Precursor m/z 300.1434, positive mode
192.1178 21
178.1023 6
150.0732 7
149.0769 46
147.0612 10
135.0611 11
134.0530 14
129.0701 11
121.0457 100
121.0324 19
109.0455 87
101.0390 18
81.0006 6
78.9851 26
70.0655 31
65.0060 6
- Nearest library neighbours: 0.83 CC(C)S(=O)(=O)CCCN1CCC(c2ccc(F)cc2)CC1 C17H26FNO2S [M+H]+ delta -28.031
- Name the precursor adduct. [M+H]+
- Chemical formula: C15H22FNO2S
- For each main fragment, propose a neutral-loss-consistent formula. 149.0769 C10H10F+, 121.0457 C8H6F+, 109.0455 C7H6F+
- SMILES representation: CS(=O)(=O)CCCN1CCC(c2ccc(F)cc2)CC1
- Which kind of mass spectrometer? Bruker timsTOF Pro 2
- Collision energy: 60 eV
- CCS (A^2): 169.2
